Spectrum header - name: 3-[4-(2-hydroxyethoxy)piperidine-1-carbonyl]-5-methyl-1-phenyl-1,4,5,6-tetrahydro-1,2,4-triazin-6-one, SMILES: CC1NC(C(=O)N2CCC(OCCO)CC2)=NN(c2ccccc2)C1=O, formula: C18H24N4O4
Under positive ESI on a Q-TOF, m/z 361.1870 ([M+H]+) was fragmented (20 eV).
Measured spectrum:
intermediate [5-30%]: 180.1135; 245.1039 | dominant [30-100%]: 299.1510; 361.1875
CCS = 181.8
